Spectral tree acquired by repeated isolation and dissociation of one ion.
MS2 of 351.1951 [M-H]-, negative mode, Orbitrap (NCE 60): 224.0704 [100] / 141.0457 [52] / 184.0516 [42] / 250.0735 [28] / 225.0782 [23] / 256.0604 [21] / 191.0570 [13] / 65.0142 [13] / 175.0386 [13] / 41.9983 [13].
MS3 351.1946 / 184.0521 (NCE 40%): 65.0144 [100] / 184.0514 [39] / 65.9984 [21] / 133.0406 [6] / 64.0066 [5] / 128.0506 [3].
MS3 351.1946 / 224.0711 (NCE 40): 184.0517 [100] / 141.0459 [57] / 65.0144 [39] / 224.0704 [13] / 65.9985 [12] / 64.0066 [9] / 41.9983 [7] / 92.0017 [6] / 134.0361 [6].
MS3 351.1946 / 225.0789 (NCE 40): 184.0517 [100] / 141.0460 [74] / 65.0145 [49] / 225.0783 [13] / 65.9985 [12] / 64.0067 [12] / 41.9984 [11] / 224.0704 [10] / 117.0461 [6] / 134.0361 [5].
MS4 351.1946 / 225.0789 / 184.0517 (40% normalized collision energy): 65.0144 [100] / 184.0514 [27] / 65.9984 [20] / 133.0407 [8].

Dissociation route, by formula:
C19H23N6O-, minus C7H15N2 gives C12H8N4O-
C19H23N6O-, minus C7H14N2 gives C12H9N4O-, minus C2H3N gives C10H6N3O-
Q: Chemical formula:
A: C19H24N6O
Q: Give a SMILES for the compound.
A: [nH]1c(CN2CCN(CC)C(C)C2)nc2c(cnn2-c2ccccc2)c1=O
